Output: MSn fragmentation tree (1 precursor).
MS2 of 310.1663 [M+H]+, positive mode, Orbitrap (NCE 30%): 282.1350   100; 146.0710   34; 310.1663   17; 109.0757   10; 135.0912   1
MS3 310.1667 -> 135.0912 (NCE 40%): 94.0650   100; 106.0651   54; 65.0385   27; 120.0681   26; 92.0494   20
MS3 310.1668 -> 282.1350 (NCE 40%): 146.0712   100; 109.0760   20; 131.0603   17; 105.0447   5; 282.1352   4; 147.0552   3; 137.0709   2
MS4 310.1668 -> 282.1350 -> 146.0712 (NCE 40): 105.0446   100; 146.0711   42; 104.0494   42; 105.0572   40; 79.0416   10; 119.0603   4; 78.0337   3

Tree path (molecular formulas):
C17H20N5O+ -(C2H4)-> C15H16N5O+ -(C7H8N2O)-> C8H8N3+
Question: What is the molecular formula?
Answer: C17H19N5O
Question: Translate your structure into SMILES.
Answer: Cc1nn(C)cc1Cc1nc(C2(c3ccncc3)CCC2)no1
